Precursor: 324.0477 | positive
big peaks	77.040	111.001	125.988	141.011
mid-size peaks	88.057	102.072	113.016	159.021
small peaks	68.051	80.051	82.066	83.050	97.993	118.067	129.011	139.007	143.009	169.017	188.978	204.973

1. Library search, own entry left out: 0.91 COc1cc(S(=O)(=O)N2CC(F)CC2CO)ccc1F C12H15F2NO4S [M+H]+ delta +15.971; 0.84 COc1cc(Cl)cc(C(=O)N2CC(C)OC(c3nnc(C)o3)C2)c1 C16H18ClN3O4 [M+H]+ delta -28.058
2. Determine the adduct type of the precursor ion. [M+H]+
3. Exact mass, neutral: 323.0394
4. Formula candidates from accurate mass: C7H12F3N3O6S (+1.6 ppm), C12H15ClFNO4S (+3.1 ppm), C8H20Cl2N3O2PS (+4.1 ppm); 85 CHNOPSFCl formulas within 10 ppm
5. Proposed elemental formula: C12H15ClFNO4S
6. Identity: [(2S,4S)-1-(2-chloro-5-methoxybenzenesulfonyl)-4-fluoropyrrolidin-2-yl]methanol
7. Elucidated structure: COc1ccc(Cl)c(S(=O)(=O)N2CC(F)CC2CO)c1
8. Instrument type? Bruker timsTOF Pro 2
9. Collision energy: 40 eV
10. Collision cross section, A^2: 161.3
